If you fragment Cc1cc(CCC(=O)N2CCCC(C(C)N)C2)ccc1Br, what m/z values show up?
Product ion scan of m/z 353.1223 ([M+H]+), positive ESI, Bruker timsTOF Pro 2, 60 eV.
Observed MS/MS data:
<pre>
m/z 182.981 (I=100) C8H8Br+;
m/z 118.079 (I=36) C9H10+;
m/z 112.113 (I=31) C7H14N+;
m/z 117.071 (I=22) C9H9+;
m/z 104.063 (I=16) C8H8+;
m/z 196.997 (I=14) C9H10Br+;
m/z 84.082 (I=11) C5H10N+
</pre>
Ion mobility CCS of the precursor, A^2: 167.1
